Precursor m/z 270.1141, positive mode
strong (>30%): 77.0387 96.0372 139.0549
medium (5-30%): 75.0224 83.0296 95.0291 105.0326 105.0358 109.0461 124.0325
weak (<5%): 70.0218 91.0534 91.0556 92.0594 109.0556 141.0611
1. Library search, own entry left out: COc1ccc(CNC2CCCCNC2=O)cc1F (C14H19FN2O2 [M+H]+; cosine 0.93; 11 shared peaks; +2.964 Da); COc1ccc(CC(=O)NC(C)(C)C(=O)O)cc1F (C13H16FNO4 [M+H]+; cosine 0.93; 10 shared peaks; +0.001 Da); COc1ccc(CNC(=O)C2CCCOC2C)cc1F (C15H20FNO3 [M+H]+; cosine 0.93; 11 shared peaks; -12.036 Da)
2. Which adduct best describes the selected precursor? [M+H]+
3. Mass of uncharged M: 269.1063
4. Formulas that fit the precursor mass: C13H16FNO4 (+1.8 ppm), C9H21ClN3O2P (+3.1 ppm), C13H19NO3S (-6.5 ppm); 20 CHNOPSFCl formulas within 10 ppm
5. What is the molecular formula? C13H16FNO4
6. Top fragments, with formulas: 124.0325 C7H5FO+; 109.0461 C7H6F+; 96.0372 C6H5F+; 83.0296 C5H4F+; 77.0387 C6H5+
7. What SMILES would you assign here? CCC(NC(=O)Cc1ccc(OC)c(F)c1)C(=O)O
8. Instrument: Bruker timsTOF Pro 2
9. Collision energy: 60 eV
10. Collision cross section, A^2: 161.3
